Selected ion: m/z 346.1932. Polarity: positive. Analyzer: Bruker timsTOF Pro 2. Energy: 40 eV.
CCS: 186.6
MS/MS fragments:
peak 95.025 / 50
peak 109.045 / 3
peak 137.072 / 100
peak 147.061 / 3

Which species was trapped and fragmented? [M+H]+. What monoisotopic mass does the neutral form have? 345.1853. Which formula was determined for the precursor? C19H25FN3O2+. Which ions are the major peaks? 147.061 C10H8F+; 109.045 C7H6F+. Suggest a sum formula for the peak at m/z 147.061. C10H8F+. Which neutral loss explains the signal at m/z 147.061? C9H17N3O2. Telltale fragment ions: 109.045 = fluorobenzyl. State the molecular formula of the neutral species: C19H24FN3O2. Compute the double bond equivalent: 9. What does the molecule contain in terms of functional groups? amide, alcohol, benzene ring, piperidine, pyrazole, aryl fluoride. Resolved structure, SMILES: CC(C)n1ccc(C(=O)N2CCC(O)(Cc3cccc(F)c3)CC2)n1. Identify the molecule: 4-[(3-fluorophenyl)methyl]-1-[1-(propan-2-yl)-1H-pyrazole-3-carbonyl]piperidin-4-ol.
